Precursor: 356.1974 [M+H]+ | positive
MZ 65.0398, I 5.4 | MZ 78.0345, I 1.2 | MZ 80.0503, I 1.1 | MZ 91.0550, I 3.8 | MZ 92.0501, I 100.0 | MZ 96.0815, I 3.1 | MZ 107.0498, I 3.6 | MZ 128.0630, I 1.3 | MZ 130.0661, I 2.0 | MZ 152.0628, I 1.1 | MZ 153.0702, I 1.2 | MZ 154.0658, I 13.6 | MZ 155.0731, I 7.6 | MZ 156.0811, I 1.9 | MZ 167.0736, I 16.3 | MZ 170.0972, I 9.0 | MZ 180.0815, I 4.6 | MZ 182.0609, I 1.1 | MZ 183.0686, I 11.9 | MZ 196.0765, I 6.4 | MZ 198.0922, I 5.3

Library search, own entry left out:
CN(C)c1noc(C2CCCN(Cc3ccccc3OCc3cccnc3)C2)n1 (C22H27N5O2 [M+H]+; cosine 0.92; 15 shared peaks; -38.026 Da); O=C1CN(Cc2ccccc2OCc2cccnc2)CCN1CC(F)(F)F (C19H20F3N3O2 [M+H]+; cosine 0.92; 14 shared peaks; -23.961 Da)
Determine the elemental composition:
C20H25N3O3
Notable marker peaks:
91.0550 = benzyl/tropylium
Functional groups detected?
amide; alcohol; tertiary amine; benzene ring; pyridine; piperidine
Q: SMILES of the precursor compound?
NC(=O)CC1(O)CCCN(Cc2ccccc2OCc2cccnc2)C1
Instrument:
Bruker timsTOF Pro 2
Which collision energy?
60 eV
CCS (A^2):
179.7
